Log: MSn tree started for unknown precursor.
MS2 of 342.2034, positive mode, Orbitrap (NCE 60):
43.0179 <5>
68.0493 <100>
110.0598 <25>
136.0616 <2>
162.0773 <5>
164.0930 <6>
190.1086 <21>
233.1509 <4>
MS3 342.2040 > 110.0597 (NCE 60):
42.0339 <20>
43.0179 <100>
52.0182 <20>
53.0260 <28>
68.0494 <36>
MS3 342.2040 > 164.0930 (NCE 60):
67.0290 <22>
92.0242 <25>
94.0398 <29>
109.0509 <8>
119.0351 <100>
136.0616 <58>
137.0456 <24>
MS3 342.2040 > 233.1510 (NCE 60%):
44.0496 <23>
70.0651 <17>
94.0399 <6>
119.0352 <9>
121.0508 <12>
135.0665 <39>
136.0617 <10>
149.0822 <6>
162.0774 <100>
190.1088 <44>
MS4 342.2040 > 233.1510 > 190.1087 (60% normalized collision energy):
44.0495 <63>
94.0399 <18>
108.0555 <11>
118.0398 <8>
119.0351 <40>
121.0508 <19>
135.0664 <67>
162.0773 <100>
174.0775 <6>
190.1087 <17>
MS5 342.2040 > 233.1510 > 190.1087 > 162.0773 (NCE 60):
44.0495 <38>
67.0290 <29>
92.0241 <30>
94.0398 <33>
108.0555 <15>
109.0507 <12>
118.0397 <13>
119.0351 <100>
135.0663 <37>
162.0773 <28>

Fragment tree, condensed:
C17H24N7O+ -(C11H16N6)-> C6H8NO+
C17H24N7O+ -(C10H14N2O)-> C7H10N5+
C17H24N7O+ -(C6H7NO)-> C11H17N6+ -(C2H5N)-> C9H12N5+ -(C2H4)-> C7H8N5+
Ionized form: [M+H]+. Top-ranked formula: C17H23N7O. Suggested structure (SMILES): C1CN(c2ncnc3c2ncn3CC)CCN1Cc1c(C)noc1C.
